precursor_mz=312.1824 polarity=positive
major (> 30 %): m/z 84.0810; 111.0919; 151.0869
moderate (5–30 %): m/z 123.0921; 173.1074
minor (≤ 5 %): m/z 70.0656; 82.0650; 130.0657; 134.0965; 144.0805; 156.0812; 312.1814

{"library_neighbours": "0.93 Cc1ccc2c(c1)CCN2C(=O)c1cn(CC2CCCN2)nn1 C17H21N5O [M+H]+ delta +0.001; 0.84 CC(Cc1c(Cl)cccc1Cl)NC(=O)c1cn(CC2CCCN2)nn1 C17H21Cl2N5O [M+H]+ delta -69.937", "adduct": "[M+H]+", "candidate_formulas": "C17H21N5O (+1.6 ppm), C16H26ClN3O (-4.2 ppm), C14H25N5OS (-9.2 ppm); 20 CHNOPSFCl formulas within 10 ppm", "formula": "C17H21N5O", "diagnostic_ions": "70.0656 = pyrrolinium (proline/pyrrolidine immonium)", "smiles": "CC1Cc2ccccc2N1C(=O)c1cn(CC2CCCN2)nn1", "instrument": "Bruker timsTOF Pro 2", "collision_energy": "stepped 20/40/60 eV", "ccs": "180.2"}
